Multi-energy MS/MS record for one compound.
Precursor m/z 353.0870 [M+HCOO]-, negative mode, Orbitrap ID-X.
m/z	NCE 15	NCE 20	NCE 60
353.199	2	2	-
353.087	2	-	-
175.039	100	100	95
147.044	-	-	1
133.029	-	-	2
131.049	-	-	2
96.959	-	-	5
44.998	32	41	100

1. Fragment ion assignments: 44.998 CHO2-
2. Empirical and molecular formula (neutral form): C15H16O7
3. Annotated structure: Cc1cc(=O)oc2cc(OC3OCC(O)C(O)C3O)ccc12
